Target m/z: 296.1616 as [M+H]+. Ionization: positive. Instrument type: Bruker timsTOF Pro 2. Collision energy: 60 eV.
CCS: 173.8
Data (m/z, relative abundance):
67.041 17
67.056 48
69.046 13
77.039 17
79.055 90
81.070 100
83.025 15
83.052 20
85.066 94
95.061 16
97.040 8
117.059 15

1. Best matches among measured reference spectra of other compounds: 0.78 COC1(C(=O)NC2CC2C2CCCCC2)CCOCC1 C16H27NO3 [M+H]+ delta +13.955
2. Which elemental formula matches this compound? C14H21N3O4
3. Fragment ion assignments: 85.066 C5H9O+; 81.070 C6H9+; 79.055 C6H7+
4. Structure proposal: Cc1noc(COC2CN(C(=O)CC3CCCCO3)C2)n1
